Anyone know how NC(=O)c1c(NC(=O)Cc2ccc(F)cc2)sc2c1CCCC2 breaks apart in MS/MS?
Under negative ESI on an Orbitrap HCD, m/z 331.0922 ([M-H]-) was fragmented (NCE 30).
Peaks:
```text
41.9983|3%
135.0253|10%
152.0541|100%
161.0722|32%
178.0335|11%
195.0600|81%
331.0935|14%
```
